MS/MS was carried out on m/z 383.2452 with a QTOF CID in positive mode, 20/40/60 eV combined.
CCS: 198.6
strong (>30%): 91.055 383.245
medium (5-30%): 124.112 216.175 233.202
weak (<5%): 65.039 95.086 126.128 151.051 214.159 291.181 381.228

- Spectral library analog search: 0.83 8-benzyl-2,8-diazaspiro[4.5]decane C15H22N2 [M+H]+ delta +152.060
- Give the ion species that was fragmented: [M+H]+
- Which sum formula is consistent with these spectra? C22H30N4O2
- Label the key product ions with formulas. 233.202 C15H25N2+; 216.175 C15H22N+; 151.051 C7H7N2O2+; 124.112 C8H14N+; 91.055 C7H7+
- Proposed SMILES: CCC1(CNC(=O)c2c(C)c(C)n[nH]c2=O)CCN(Cc2ccccc2)CC1
